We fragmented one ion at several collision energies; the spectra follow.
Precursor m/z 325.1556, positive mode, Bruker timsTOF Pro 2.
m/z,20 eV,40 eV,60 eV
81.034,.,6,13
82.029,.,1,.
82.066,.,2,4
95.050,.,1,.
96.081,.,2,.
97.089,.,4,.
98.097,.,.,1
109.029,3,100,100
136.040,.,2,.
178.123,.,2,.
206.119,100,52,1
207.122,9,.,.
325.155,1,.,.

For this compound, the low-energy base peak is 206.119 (C12H16NO2+) and the high-energy base peak is 109.029 (C6H5O2+).
Adduct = [M+H]+
Formula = C19H20N2O3
Smiles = N#Cc1cccc(OCc2ccoc2C(=O)N2CCCCCC2)c1
